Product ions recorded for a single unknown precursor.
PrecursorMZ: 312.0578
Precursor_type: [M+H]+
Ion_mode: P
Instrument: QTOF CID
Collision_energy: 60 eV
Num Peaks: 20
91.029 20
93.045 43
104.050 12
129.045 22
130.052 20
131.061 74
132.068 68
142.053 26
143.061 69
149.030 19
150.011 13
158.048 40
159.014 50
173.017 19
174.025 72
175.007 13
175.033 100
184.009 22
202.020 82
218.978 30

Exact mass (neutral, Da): 311.0495. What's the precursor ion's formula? C13H15ClN3O2S+. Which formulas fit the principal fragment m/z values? 175.033 C9H7N2S+, 174.025 C9H6N2S+, 159.014 C9H5NS+. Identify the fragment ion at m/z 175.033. C9H7N2S+. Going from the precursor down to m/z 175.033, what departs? C4H8ClNO2. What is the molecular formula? C13H14ClN3O2S. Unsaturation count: 8. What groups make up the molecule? alcohol; urea; pyridine; thiophene; aryl chloride. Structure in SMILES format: c1cc(-c2ncccc2NC(=O)NC(C)CO)sc1Cl.
